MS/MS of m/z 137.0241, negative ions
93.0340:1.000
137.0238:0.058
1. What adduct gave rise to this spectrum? [M-H]-
2. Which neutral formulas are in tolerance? C5H8F2S (-0.7 ppm), C7H6O3 (-2.3 ppm)
3. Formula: C7H6O3
4. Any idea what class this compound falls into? Benzoic acids and derivatives
5. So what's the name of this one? salicylic acid
6. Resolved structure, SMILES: O=C(O)c1ccccc1O
7. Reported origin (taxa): Nicotiana tabacum, Filipendula ulmaria and others
8. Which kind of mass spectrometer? Orbitrap ID-X
9. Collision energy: NCE 30
